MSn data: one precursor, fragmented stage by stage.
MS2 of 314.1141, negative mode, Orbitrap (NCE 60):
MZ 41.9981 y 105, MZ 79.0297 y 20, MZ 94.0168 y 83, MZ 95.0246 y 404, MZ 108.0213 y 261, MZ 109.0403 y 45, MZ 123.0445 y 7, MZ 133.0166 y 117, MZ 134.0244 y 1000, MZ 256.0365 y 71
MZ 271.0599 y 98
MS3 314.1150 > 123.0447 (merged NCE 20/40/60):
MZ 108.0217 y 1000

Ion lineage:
C16H16N3O4- -(C9H9N3O2)-> C7H7O2-
adduct: [M-H]-
formula: C16H17N3O4
smiles: COc1ccc2c(c1)C(NC(=O)c1cnc(OC)nc1)CCO2
